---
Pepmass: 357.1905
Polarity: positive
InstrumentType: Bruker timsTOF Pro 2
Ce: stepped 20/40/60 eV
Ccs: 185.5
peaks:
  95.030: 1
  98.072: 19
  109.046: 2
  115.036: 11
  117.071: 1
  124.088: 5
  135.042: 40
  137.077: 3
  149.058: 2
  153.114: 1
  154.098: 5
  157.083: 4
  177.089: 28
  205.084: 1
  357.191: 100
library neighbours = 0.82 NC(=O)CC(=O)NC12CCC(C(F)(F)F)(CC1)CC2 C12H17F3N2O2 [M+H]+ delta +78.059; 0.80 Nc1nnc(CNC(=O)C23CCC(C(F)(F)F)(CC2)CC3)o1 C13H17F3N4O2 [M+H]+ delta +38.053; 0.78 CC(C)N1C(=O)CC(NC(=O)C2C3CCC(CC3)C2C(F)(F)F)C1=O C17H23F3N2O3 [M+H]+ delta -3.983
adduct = [M+H]+
formula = C17H23F3N4O
smiles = Cc1nc(C)n(C2CN(C(=O)C3C4CCC(CC4)C3C(F)(F)F)C2)n1
